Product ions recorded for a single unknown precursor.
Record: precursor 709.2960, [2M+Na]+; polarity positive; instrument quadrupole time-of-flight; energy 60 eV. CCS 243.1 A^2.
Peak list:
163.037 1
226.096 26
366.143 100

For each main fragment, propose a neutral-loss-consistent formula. 366.143 C18H21N3NaO4+, 226.096 C11H13N3NaO+
Formula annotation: C18H21N3O4
What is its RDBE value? 10
Identity: rac-(1R,3S)-3-({[1-(4-methoxyphenyl)-1H-pyrazol-3-yl]methyl}carbamoyl)cyclopentane-1-carboxylic acid
Elucidated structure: COc1ccc(-n2ccc(CNC(=O)C3CCC(C(=O)O)C3)n2)cc1
